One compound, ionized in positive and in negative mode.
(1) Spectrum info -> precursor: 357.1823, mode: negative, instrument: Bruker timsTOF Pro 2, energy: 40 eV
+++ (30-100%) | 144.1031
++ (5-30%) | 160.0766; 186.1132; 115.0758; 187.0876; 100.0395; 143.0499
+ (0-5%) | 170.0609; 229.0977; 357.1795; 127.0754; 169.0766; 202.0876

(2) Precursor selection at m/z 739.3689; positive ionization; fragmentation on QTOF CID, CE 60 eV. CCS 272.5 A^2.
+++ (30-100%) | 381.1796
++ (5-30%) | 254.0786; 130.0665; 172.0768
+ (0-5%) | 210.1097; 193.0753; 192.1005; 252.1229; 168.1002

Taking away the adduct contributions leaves 358.1896 from 357.1823 as [M-H]-, 358.1898 from 739.3689 as [2M+Na]+.
formula: C20H26N2O4
fragments: from the [2M+Na]+ precursor, 381.1796 C20H26N2NaO4+; 254.0786 C13H13NNaO3+; 172.0768 C11H10NO+; 130.0665 C9H8N+
name: 2-{[2-(2-acetyl-1,2-dihydroisoquinolin-1-yl)acetamido]methyl}-4-methylpentanoic acid
smiles: CC(=O)N1C=Cc2ccccc2C1CC(=O)NCC(CC(C)C)C(=O)O
